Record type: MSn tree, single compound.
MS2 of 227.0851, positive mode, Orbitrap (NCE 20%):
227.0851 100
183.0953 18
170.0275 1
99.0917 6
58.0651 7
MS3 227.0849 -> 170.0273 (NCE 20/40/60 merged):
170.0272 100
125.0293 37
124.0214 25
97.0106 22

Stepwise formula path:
C10H15N2O2S+ -(C3H7N)-> C7H8NO2S+
1. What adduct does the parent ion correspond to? [M+H]+
2. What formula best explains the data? C10H14N2O2S
3. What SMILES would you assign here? CN1CCN(c2ccc(C(=O)O)s2)CC1
